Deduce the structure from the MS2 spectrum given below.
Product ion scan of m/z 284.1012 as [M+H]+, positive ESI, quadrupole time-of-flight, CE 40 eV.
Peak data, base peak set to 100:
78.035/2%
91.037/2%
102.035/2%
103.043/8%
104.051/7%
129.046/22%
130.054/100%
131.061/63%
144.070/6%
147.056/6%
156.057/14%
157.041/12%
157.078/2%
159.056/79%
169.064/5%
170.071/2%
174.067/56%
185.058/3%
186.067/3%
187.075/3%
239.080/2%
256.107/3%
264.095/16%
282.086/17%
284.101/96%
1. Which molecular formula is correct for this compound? C13H12F3N3O
2. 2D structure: O=C(NCCCC(F)(F)F)c1ccnc2ccncc12
